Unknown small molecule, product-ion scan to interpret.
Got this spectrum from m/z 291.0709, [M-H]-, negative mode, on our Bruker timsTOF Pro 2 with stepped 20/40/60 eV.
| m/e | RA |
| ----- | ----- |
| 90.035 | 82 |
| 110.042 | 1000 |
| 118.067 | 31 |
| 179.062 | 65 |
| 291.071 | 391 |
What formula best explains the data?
C15H14ClFN2O
Which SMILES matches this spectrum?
c1cc(F)cc(NC(=O)CNCc2ccccc2Cl)c1
